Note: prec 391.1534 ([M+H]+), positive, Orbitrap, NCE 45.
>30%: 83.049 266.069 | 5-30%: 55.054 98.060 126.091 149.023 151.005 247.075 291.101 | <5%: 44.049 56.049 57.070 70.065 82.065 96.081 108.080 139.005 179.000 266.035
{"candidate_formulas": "C19H23ClN4O3 (+0.7 ppm), C19H31ClO2S2 (+1.9 ppm), C17H24F6OS (+2.4 ppm), C14H31O8PS (-4.1 ppm), C12H25F2N4O6P (-4.8 ppm); 68 CHNOPSFCl formulas within 5 ppm", "formula": "C19H23ClN4O3", "diagnostic_ions": "57.070 = butyl cation", "smiles": "c1(Cl)ccccc1-n1nc(C(=O)N2CCOCC23CCOC3)nc1CCC"}
